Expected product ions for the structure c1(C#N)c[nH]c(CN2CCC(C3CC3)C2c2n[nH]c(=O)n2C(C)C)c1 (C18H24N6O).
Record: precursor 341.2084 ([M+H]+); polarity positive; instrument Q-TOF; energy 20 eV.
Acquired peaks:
105.0456	6
110.0971	32
128.0828	5
214.1348	7
237.1717	100
